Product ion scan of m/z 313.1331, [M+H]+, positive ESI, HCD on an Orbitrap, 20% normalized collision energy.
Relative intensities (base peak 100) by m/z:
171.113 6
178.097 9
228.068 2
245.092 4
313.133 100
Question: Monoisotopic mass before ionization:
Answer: 312.1256
Question: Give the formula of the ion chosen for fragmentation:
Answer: C13H21N4O3S+
Question: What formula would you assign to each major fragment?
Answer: 178.097 C9H12N3O+
Question: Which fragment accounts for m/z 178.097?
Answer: C9H12N3O+
Question: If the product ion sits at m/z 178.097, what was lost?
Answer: C4H9NO2S
Question: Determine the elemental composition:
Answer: C13H20N4O3S
Question: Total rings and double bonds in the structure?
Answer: 6
Question: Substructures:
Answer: methoxy, sulfonamide, pyrrolidine, pyrimidine
Question: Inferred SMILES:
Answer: C1(N(C)S(=O)(=O)C2CC2)CCN(c2nccc(OC)n2)C1
